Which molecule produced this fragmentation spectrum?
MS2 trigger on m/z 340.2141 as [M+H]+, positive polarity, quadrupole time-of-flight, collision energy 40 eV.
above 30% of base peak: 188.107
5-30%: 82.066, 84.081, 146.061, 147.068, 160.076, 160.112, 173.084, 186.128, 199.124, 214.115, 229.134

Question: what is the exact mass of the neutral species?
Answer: 339.2059
Question: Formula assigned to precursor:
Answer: C19H26N5O+
Question: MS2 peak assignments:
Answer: 173.084 C9H9N4+, 160.076 C10H10NO+, 147.068 C7H7N4+, 146.061 C9H8NO+, 84.081 C5H10N+, 82.066 C5H8N+
Question: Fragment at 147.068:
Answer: C7H7N4+
Question: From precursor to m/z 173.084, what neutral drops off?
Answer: C10H17NO
Question: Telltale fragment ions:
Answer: 84.081 = tetrahydropyridinium (piperidine type)
Question: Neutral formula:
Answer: C19H25N5O
Question: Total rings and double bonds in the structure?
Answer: 10
Question: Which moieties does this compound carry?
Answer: amide; secondary amine; benzene ring; piperidine
Question: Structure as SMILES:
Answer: Cc1ccc2c(c1)CCCN2C(=O)c1nnn(C2CCNCC2)c1C
